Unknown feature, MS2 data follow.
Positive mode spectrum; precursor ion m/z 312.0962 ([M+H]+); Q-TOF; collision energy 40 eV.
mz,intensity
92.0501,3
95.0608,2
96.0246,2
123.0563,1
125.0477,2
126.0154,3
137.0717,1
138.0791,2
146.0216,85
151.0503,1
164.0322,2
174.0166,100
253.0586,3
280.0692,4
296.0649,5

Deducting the [M+H]+ adduct from the precursor gives 312.0962 - 1.0073 = 311.0889 Da.
51 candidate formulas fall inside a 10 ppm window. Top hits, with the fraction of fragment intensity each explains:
C9H10FN9O3 -0.4 ppm, 100%
C11H13F4N3O3 -1.2 ppm, 100%
C14H12F3N3O2 +2.5 ppm, 100%
C12H9N9O2 +3.2 ppm, 99%
Candidates C14H12F3N3O2 and C9H10FN9O3 explain the spectrum equally; C14H12F3N3O2 is correct (+2.5 ppm, RDBE 9).
Explained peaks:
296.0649 C13H9F3N3O2+, loss of CH4
280.0692 C13H9F3N3O+, loss of methanol (CH4O)
174.0166 C7H3F3NO+, loss of C7H10N2O
146.0216 C6H3F3N+, loss of C8H10N2O2
126.0154 C6H2F2N+, loss of C8H11FN2O2
Our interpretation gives N-(2-methoxy-5-methylpyridin-3-yl)-6-(trifluoromethyl)pyridine-3-carboxamide (C14H12F3N3O2): COc1ncc(C)cc1NC(=O)c1ccc(C(F)(F)F)nc1
